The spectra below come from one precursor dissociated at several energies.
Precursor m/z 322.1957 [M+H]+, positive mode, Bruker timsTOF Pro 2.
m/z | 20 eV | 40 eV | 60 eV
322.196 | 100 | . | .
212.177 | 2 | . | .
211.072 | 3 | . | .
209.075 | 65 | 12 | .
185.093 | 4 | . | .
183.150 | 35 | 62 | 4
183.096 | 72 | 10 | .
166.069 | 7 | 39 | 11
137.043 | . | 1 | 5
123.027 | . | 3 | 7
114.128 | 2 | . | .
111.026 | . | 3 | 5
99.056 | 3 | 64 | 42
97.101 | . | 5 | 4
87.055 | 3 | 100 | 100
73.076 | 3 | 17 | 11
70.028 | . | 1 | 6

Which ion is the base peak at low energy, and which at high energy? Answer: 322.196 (C17H28N3OS+) and 87.055 (C3H7N2O+), respectively.
fragments: 209.075 C10H13N2OS+; 183.150 C10H19N2O+; 183.096 C9H15N2S+; 166.069 C9H12NS+; 99.056 C4H7N2O+; 87.055 C3H7N2O+; 73.076 C3H9N2+
formula: C17H27N3OS
smiles: CC1CCC(NC(=O)NCCN2CCc3sccc3C2)CC1
